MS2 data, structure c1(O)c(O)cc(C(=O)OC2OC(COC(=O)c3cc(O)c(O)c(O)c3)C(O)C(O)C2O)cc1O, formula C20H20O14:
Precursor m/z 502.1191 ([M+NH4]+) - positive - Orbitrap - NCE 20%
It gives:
s 30-100%: 153.018 [C7H5O4+], 171.029 [C7H7O5+], 297.061 [C13H13O8+], 315.071 [C13H15O9+] | m 5-30%: 127.039 [C6H7O3+], 145.050 [C6H9O4+] | w 0-5%: 97.028 [C5H5O2+], 467.081 [C20H19O13+]
